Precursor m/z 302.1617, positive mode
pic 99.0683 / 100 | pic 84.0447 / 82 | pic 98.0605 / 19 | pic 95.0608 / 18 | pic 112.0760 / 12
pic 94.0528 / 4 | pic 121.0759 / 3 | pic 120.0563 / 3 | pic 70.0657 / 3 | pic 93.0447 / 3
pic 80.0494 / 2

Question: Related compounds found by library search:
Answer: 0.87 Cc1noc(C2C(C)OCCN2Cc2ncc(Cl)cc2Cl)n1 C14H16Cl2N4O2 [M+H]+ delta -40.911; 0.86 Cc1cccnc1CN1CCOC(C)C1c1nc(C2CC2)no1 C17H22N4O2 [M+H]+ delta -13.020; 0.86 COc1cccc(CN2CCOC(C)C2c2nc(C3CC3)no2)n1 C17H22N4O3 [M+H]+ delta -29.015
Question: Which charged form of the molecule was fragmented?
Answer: [M+H]+
Question: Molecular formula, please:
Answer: C15H19N5O2
Question: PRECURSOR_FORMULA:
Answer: C15H20N5O2+
Question: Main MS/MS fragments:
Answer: 98.0605 C5H8NO+; 95.0608 C5H7N2+; 84.0447 C4H6NO+
Question: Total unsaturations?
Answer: 9
Question: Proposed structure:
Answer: CC1OCCN(Cc2ncccn2)C1c1nc(C2CC2)no1
Question: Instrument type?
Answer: Bruker timsTOF Pro 2
Question: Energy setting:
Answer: 60 eV
Question: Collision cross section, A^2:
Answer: 166.7
